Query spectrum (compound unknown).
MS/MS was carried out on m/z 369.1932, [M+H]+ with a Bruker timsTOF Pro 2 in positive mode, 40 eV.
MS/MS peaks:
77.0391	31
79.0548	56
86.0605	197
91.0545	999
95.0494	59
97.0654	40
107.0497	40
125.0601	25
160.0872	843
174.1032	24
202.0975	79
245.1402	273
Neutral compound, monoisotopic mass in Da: 368.1848. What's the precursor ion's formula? C20H25N4O3+. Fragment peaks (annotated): 245.1402 C13H17N4O+; 160.0872 C9H10N3+; 91.0545 C7H7+. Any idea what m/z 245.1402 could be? C13H17N4O+. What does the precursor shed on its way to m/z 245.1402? C7H8O2. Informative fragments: 91.0545 = benzyl/tropylium; 77.0391 = phenyl. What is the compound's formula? C20H24N4O3. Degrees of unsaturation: 11. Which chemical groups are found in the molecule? amide; benzene ring; morpholine. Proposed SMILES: O=C(C1CC12CCOC2)N1CCOCC1c1ncnn1Cc1ccccc1.
